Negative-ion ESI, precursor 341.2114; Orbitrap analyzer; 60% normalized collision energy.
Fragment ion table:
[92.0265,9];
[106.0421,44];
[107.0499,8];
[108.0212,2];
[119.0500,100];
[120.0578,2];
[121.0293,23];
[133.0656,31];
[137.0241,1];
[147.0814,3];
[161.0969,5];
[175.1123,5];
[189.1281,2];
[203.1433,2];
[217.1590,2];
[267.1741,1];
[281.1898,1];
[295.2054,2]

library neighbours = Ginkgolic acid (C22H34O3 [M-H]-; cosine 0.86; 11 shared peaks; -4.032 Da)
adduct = [M-H]-
neutral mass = 342.2195
candidate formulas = C20H32F2S (-1.8 ppm), C22H30O3 (-2.4 ppm), C14H32ClFN4O2 (-3.2 ppm), C20H29F3O (+4.8 ppm); 12 CHNOPSFCl formulas within 5 ppm
formula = C22H30O3
fragments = 133.0656 C9H9O-, 121.0293 C7H5O2-, 119.0500 C8H7O-, 106.0421 C7H6O-, 92.0265 C6H4O-
class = Benzoic acids and derivatives
np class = Polyketides / Aromatic polyketides / Catechols with side chains
smiles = C=CCC=CCC=CCCCCCCCc1cccc(O)c1C(=O)O
name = 2-Hydroxy-6-pentadeca-8,11,14-trienylbenzoic acid
main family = Anacardiaceae
